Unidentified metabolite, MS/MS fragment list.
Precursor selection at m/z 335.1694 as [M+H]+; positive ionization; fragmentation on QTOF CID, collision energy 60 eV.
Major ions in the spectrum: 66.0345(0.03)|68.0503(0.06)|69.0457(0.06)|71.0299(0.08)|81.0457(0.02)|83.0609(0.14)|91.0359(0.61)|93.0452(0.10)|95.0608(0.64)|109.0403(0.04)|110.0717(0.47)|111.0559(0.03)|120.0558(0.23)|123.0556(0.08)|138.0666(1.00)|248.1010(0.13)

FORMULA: C14H21F3N4O2
SMILES: Cn1cc(CN2CCC(O)C2)c(C(=O)NC(C)(C)C(F)(F)F)n1
